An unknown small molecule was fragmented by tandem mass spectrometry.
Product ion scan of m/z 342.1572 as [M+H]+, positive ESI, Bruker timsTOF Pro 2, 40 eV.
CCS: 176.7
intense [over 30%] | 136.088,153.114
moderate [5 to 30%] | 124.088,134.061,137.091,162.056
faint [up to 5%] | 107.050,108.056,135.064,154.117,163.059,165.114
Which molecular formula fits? C17H19N5O3. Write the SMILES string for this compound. O=C(CN1C(=O)COc2ccccc21)NCCc1nnc2n1CCC2.
